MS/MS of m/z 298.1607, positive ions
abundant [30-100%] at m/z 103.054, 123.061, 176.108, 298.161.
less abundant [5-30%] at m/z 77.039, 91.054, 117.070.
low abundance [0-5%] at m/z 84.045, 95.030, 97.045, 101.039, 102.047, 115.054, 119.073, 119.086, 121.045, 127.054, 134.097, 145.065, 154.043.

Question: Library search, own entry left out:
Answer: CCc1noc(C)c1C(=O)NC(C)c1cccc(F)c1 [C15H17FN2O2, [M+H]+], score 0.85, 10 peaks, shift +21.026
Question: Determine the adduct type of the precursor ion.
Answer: [M+H-NH3]+
Question: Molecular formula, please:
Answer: C19H23FN2O
Question: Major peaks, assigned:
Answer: 176.108 C11H14NO+, 123.061 C8H8F+, 103.054 C8H7+, 91.054 C7H7+, 77.039 C6H5+
Question: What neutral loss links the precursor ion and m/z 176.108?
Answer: C8H7F
Question: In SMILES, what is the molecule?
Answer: CC(c1ccccc1F)N(C)C(=O)CCC(N)c1ccccc1
Question: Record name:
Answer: 4-amino-N-[1-(2-fluorophenyl)ethyl]-N-methyl-4-phenylbutanamide
Question: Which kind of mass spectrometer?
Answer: Bruker timsTOF Pro 2
Question: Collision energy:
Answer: 20/40/60 eV combined
Question: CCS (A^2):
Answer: 168.8
